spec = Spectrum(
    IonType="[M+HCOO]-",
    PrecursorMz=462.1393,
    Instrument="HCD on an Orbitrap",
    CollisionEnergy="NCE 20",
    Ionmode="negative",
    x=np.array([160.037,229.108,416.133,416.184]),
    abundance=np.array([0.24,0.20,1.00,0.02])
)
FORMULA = C20H18F3N5O2
FRAGMENTS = 416.133 C20H17F3N5O2-; 229.108 C12H13N4O-
SMILES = O=C(Nc1ccc(C(F)(F)F)cc1)N1CCN(c2ccc(-c3ccco3)nn2)CC1
